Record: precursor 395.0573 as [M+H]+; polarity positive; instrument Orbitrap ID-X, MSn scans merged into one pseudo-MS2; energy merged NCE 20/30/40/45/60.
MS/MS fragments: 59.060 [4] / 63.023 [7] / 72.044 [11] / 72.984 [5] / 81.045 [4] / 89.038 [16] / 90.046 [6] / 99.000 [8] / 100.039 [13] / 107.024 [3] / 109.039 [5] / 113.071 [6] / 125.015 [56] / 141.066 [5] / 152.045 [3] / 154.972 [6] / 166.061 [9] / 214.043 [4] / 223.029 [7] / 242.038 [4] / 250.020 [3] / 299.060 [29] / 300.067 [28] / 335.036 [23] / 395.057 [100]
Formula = C16H15ClN4O4S
Diagnostic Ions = 125.015 = chlorobenzyl
Groups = ester; methoxy; benzene ring; imidazole; pyrimidine; aryl chloride
Smiles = COC(=O)Cn1c(Sc2cccc(Cl)c2)nc2c(=O)n(C)c(=O)n(C)c21
